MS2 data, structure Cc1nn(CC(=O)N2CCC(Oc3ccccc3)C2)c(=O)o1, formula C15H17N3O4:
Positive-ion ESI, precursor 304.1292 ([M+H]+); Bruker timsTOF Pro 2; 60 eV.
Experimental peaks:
Dominant [over 30%]: m/z 77.0393; 91.0548; 119.0501
Intermediate [5 to 30%]: m/z 82.0656; 83.0244; 107.0495; 123.0562; 131.0505
Ion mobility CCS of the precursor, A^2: 171.2
